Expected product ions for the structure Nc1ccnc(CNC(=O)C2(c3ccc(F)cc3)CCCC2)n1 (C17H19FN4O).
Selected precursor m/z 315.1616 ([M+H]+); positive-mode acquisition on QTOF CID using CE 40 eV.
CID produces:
strong (>30%): 109.0451 163.0925
medium (5-30%): 125.0826
weak (<5%): 67.0546 96.0563 135.0641
